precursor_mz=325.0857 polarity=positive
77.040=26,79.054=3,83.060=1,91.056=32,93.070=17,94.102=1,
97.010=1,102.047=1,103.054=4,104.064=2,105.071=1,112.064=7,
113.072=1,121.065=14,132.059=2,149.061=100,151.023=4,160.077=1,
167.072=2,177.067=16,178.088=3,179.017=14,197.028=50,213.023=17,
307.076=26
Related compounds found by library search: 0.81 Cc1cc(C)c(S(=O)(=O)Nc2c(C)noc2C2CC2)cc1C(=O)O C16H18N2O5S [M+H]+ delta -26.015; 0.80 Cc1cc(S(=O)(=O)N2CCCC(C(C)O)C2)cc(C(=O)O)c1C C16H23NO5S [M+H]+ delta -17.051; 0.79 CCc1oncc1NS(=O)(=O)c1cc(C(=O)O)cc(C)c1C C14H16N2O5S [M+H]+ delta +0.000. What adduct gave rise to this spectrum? [M+H]+. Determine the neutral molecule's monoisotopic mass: 324.0780. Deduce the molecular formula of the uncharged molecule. C14H16N2O5S. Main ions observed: 307.076 C14H15N2O4S+; 197.028 C9H9O3S+; 149.061 C9H9O2+; 91.056 C7H7+; 77.040 C6H5+. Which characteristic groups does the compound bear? carboxylic acid, sulfonamide, benzene ring. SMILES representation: n1cc(NS(=O)(=O)c2cc(C)c(C)c(C(=O)O)c2)c(CC)o1. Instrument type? Bruker timsTOF Pro 2. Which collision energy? 20/40/60 eV combined. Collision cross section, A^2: 173.5.
